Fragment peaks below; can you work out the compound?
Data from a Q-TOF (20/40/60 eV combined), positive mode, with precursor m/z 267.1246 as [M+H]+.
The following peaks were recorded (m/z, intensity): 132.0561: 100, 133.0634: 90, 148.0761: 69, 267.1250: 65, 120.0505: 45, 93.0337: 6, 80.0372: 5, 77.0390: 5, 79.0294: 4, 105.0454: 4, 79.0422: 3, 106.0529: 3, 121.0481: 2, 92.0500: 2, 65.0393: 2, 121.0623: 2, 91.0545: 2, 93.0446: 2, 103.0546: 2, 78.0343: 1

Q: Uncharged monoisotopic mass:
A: 266.1168
Q: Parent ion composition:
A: C15H15N4O+
Q: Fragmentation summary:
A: 148.0761 C9H10NO+, 133.0634 C9H9O+, 132.0561 C7H6N3+, 93.0337 C6H5O+, 79.0422 C5H5N+, 77.0390 C6H5+
Q: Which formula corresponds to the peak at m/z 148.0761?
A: C9H10NO+
Q: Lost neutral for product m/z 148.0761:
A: C6H5N3
Q: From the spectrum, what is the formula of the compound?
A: C15H14N4O
Q: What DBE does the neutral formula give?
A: 11
Q: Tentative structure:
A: c1(CN2CCOc3ccccc32)cnc2cnccn12
